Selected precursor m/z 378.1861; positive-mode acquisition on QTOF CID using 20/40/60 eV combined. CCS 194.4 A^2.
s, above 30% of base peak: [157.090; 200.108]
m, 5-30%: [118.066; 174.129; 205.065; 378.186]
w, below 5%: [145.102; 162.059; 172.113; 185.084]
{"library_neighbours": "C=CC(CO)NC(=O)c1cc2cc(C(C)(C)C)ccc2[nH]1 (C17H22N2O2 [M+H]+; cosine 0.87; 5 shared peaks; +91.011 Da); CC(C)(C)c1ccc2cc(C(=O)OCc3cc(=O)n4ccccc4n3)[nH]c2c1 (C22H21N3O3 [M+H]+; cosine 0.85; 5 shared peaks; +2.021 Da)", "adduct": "[M+H]+", "formula": "C19H27N3O3S", "groups": "amide; sulfonamide; benzene ring; indole; piperidine", "smiles": "CC(C)(C)c1ccc2cc(C(=O)NC3CCCN(S(C)(=O)=O)C3)[nH]c2c1"}
